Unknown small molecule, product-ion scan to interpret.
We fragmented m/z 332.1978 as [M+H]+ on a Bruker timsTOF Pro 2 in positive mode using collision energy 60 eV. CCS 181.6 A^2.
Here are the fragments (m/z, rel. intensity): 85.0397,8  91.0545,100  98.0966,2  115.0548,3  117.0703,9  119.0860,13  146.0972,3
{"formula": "C18H25N3O3", "groups": "amide, alcohol, urea, benzene ring, piperidine", "smiles": "CC1CC(O)CN(C(=O)CN2CCC(c3ccccc3)NC2=O)C1"}
